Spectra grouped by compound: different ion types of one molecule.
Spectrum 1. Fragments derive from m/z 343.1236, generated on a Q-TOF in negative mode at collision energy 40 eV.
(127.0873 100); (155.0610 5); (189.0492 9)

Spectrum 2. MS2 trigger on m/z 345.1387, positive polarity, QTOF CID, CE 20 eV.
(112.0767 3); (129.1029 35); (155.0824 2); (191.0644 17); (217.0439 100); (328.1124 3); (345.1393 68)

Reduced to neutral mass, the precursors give 344.1309 from 343.1236 as [M-H]-, 344.1314 from 345.1387 as [M+H]+.
- Formula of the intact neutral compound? C17H20N4O2S
- Peak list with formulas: from the [M+H]+ precursor, 217.0439 C11H9N2OS+; 191.0644 C10H11N2S+; 129.1029 C6H13N2O+
- SMILES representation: Cc1ccc(-c2ncccc2NC(=O)N2CCCC(C(N)=O)C2)s1
